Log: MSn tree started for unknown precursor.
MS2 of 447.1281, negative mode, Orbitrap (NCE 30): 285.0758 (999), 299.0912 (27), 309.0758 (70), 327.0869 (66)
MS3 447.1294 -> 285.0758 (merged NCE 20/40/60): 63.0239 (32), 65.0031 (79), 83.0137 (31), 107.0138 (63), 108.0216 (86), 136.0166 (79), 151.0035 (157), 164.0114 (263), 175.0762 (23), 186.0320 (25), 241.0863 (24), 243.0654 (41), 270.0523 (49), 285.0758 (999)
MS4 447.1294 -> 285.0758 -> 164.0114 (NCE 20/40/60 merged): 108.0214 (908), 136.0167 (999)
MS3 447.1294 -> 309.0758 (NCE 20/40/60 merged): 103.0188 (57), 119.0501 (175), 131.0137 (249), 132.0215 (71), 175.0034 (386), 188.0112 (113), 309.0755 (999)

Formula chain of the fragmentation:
C22H23O10- -(C6H10O5)-> C16H13O5- -(C8H9O)-> C8H4O4-
C22H23O10- -(C4H10O5)-> C18H13O5-
In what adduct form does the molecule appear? [M-H]-
Give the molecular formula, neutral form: C22H24O10
Compound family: Phenylpropanoids and polyketides > Flavonoids > Flavonoid glycosides
Anyone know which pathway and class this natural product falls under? Shikimates and Phenylpropanoids / Flavonoids
What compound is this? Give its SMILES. COc1ccc(C2CC(=O)c3c(O)cc(OC4OC(CO)C(O)C(O)C4O)cc3O2)cc1
Which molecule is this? Isosakuranin
